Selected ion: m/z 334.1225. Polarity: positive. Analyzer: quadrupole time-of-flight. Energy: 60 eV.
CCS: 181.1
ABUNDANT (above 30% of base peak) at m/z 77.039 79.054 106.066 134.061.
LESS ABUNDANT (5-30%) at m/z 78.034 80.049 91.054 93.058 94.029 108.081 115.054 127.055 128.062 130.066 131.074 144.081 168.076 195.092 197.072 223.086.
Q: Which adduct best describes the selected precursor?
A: [M+H]+
Q: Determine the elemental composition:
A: C16H19N3O3S
Q: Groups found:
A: amide, sulfonamide, benzene ring
Q: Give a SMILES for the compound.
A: CNS(=O)(=O)c1ccc(C)c(NC(=O)c2cccn2C2CC2)c1
Q: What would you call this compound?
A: 1-cyclopropyl-N-[2-methyl-5-(methylsulfamoyl)phenyl]-1H-pyrrole-2-carboxamide
